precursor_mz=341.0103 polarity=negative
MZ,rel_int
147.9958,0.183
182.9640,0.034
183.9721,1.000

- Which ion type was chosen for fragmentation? [M-H]-
- Formula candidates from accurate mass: C14H12Cl2N2O4 (+0.5 ppm), C17H11Cl2F3 (-4.1 ppm), C11H3FN10OS (-5.9 ppm), C21H7FO2S (+7.3 ppm), C11H5F3N6O2S (+8.5 ppm); 135 CHNOPSFCl formulas within 10 ppm
- Formula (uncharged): C14H12Cl2N2O4
- Assign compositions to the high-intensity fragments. 183.9721 C8H4Cl2N-, 147.9958 C8H3ClN-
- Structure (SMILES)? O=C(O)C1COCCN1C(=O)c1[nH]c2ccc(Cl)cc2c1Cl
- Which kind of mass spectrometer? Bruker timsTOF Pro 2
- Collision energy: 60 eV
- CCS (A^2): 172.2
